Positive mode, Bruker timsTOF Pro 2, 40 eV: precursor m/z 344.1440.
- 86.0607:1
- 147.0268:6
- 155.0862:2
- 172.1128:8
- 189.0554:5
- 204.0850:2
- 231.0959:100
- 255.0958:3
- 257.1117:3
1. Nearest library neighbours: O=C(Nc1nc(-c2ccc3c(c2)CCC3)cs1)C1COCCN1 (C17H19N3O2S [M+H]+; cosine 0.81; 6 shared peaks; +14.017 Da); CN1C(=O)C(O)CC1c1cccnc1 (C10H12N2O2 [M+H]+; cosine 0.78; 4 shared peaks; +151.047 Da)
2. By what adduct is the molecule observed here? [M+H]+
3. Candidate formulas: C9H22ClN7O5 (-1.1 ppm), C10H23ClFN7OS (+2.9 ppm), C18H21N3O2S (+3.7 ppm), C12H21ClF3N5O (-5.7 ppm), C12H26NO8P (-8.4 ppm); 56 CHNOPSFCl formulas within 10 ppm
4. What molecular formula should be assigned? C18H21N3O2S
5. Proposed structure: CC(=O)NC(C)C(=O)Nc1nc(-c2ccc3c(c2)CCCC3)cs1
6. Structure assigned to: 2-acetamido-N-[4-(5,6,7,8-tetrahydronaphthalen-2-yl)-1,3-thiazol-2-yl]propanamide
